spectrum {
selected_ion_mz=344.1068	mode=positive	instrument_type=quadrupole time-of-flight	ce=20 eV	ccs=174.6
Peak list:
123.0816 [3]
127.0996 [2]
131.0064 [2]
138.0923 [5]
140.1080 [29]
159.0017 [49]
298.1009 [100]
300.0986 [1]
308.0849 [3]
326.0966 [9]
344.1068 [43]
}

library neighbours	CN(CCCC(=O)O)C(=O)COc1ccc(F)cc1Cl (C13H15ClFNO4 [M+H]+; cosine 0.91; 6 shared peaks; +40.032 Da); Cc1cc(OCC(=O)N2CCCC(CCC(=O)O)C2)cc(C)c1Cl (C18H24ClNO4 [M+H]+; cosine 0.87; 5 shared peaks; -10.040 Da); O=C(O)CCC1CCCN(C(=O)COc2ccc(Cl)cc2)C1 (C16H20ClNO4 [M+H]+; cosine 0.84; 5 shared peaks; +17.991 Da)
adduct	[M+H]+
formula	C16H19ClFNO4
fragments	326.0966 C16H18ClFNO3+, 298.1009 C15H18ClFNO2+, 159.0017 C7H5ClFO+, 140.1080 C8H14NO+
smiles	O=C(O)CCC1CCCCN1C(=O)COc1ccc(F)cc1Cl
